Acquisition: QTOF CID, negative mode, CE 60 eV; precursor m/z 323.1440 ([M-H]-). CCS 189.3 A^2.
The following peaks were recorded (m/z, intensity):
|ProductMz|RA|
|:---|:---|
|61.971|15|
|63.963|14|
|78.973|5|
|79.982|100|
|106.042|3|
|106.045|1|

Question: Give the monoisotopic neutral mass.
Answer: 324.1508
Question: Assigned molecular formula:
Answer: C16H24N2O3S
Question: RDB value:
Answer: 6
Question: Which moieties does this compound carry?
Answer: amide, sulfonamide, benzene ring
Question: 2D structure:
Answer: C1(NC(=O)c2cc(C)ccc2S(N)(=O)=O)CCC(C)(C)CC1
